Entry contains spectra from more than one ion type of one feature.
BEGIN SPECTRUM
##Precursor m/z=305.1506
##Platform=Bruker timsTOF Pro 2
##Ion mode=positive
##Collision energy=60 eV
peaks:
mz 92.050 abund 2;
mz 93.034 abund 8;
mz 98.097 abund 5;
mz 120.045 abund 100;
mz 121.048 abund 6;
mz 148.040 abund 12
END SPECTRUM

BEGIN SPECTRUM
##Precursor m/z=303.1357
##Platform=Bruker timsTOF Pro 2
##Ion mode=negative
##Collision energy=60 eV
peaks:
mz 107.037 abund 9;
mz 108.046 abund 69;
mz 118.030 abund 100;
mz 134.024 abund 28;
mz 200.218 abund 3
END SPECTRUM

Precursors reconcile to 304.1433 from 305.1506 as [M+H]+, 304.1430 from 303.1357 as [M-H]-.
Q: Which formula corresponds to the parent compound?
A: C16H20N2O4
Q: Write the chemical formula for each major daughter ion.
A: from the [M+H]+ precursor, 148.040 C8H6NO2+, 120.045 C7H6NO+, 98.097 C6H12N+, 93.034 C6H5O+
Q: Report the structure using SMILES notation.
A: CC1(C)CN(C(=O)CC2Oc3ccccc3NC2=O)CC1O
